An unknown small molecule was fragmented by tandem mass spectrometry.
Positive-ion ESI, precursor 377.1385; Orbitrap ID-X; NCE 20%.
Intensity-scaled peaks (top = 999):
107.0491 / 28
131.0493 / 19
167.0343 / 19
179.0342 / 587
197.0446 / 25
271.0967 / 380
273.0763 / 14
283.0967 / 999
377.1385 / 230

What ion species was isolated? [M+H]+
Formula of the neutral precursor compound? C23H20O5
Propose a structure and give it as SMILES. COc1cc(O)c(Cc2ccccc2O)c(O)c1C(=O)C=Cc1ccccc1
